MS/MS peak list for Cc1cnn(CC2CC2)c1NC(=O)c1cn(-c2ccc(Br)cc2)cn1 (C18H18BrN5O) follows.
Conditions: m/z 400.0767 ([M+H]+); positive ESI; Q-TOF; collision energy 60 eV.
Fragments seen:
"peak_mz","Height %","ion"
"266.9780","7",""
"248.9662","100","C10H6BrN2O+"
"234.9872","7",""
"222.9868","6","C9H8BrN2+"
"193.9604","29",""
"181.9604","14",""
"170.0478","33","C8H4N5+"
"155.0607","5","C10H7N2+"
"154.9494","5","C6H4Br+"
"142.0528","41","C9H6N2+"
"129.0576","9",""
"115.0418","8",""
